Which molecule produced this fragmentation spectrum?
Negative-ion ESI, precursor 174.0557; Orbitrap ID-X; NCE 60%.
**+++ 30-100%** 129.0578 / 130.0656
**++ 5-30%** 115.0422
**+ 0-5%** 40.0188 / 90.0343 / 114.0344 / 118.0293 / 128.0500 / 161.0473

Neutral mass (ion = [M-H]-): 174.0557 + 1.0073 = 175.0630 Da.
Only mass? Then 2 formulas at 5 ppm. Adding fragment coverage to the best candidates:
C10H9NO2 -2.0 ppm, 100%
C5H10ClN5 +2.9 ppm, 1%
m/z 130.0656 is explained by C10H9NO2 as C9H8N-; no subformula of C5H10ClN5 matches it.
Chosen: C10H9NO2. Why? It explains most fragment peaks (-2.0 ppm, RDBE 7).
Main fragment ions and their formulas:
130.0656 C9H8N-, loss of carbon dioxide (CO2)
129.0578 C9H7N-, loss of CHO2
115.0422 C8H5N-, loss of C2H3O2
114.0344 C8H4N-, loss of C2H4O2
Portions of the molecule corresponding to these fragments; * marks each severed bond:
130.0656 *c1cc2cc(C)ccc2[nH]1
129.0578 *c1cc2cc(C)ccc2[nH]1
115.0422 *c1ccc2[nH]c(*)cc2c1
114.0344 *c1ccc2[nH]c(*)cc2c1
Identified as Cc1ccc2[nH]c(C(=O)O)cc2c1 (molecular formula C10H9NO2).
